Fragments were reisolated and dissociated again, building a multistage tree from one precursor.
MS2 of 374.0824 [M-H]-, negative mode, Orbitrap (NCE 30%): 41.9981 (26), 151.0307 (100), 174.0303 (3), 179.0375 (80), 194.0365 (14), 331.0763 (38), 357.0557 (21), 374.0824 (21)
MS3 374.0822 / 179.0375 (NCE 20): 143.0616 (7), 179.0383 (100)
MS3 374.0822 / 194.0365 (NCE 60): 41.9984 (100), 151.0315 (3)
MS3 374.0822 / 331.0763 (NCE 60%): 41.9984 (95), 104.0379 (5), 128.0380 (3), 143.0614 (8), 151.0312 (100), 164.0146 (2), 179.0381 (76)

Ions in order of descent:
C17H14ClFN5O2-, minus CHNO gives C16H13ClFN4O-
Q: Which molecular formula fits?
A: C17H15ClFN5O2
Q: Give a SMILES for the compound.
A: c1(NC(N)=O)cc(NC(=O)c2c(CC)nc3ccc(Cl)cn23)ccc1F
